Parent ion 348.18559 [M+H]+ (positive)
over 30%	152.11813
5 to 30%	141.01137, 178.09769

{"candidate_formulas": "C12H28F2N3O4P (-0.7 ppm), C17H25N5OS (+1.0 ppm), C22H22FN3 (-4.2 ppm), C11H28Cl2FN7 (+4.6 ppm); 19 CHNOPSFCl formulas within 5 ppm", "formula": "C17H25N5OS", "smiles": "CC(C)(C)n1cncc1C1CCCN(C(=O)NCc2nccs2)C1", "instrument": "Orbitrap ID-X", "collision_energy": "NCE 30"}
